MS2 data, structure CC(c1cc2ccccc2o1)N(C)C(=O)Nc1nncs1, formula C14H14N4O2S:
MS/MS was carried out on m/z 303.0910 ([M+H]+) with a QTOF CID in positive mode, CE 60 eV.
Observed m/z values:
115.054 100 C9H7+
117.070 69 C9H9+
91.054 44 C7H7+
145.065 22 C10H9O+
127.055 14 C10H7+
102.012 12 C2H4N3S+
127.992 4 C3H2N3OS+
144.057 3
CCS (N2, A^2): 170.2
